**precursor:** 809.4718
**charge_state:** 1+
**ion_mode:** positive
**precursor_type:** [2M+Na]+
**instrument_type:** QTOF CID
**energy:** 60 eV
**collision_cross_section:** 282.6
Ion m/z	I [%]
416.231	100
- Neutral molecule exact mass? 393.2416
- What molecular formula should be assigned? C24H31N3O2
- Key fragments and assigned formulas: 416.231 C24H31N3NaO2+
